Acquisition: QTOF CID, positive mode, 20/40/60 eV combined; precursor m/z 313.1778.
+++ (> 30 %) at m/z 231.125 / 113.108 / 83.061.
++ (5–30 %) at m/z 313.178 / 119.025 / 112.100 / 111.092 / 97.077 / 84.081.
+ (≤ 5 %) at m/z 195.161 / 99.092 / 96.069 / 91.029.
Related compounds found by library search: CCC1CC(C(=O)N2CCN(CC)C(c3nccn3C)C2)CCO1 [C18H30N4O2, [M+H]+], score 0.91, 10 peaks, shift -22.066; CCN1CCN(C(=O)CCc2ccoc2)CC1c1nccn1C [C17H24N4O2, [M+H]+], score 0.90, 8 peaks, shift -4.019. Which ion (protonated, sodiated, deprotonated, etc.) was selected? [M+H]+. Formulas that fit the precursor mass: C16H20N6O (+2.1 ppm), C18H26F2S (-5.8 ppm), C11H20F4N6 (+6.3 ppm), C13H26F2N2O2S (+7.1 ppm); 31 CHNOPSFCl formulas within 10 ppm. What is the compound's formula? C16H20N6O. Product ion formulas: 231.125 C12H15N4O+; 119.025 C6H3N2O+; 113.108 C6H13N2+; 112.100 C6H12N2+; 111.092 C6H11N2+; 97.077 C5H9N2+; 84.081 C5H10N+; 83.061 C4H7N2+. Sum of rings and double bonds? 10. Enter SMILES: C1(c2nccn2C)CN(C(=O)c2cc(C#N)c[nH]2)CCN1CC. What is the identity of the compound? 5-[4-ethyl-3-(1-methyl-1H-imidazol-2-yl)piperazine-1-carbonyl]-1H-pyrrole-3-carbonitrile.
